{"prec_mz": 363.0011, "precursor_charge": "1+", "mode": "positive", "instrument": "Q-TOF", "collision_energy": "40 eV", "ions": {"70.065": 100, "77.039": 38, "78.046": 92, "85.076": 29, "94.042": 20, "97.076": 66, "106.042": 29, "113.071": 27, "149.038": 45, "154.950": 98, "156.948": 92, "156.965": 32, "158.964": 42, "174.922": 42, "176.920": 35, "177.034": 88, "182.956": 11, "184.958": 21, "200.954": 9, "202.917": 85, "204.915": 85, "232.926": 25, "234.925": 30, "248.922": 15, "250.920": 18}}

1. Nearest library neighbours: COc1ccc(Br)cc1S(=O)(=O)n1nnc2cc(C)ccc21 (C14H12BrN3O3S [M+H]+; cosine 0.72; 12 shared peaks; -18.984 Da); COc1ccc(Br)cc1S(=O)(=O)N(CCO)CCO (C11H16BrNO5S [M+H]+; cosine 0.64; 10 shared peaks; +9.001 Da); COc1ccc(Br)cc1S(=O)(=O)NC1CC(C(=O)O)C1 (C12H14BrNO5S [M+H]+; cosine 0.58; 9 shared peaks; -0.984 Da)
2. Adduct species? [M+H]+
3. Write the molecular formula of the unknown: C12H15BrN2O4S
4. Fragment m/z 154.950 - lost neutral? C6H12N2O4S
5. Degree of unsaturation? 6
6. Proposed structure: COc1ccc(Br)cc1S(=O)(=O)NC1CCCNC1=O
7. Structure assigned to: 5-bromo-2-methoxy-N-(2-oxopiperidin-3-yl)benzene-1-sulfonamide
